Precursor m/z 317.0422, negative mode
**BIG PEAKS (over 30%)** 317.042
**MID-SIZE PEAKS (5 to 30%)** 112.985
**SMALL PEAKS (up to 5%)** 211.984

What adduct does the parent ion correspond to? [M-H]-
Molecular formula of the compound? C15H14N2O2S2
Can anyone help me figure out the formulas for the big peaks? 211.984 C8H6NO2S2-
What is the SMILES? Cc1nc2ccc(S(=O)(=O)Nc3ccccc3C)cc2s1
Known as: 2-Methyl-N-(2-methylphenyl)-1,3-benzothiazole-6-sulfonamide
Which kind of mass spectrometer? Orbitrap ID-X
Collision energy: NCE 20%
